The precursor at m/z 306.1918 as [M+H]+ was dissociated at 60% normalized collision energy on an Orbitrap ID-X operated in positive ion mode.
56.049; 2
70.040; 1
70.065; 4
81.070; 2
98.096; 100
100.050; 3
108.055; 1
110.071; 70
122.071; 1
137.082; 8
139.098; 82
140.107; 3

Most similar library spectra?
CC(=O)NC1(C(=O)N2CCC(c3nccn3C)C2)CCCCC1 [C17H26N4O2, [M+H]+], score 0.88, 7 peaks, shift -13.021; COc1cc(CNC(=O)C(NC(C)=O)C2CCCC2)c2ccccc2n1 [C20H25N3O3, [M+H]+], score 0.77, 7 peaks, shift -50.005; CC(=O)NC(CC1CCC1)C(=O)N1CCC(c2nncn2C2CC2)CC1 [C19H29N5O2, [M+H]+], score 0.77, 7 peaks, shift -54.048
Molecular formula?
C15H23N5O2
Translate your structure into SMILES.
O=C(C)NC1(C(=O)N2CCC(c3ncn[nH]3)C2)CCCCC1
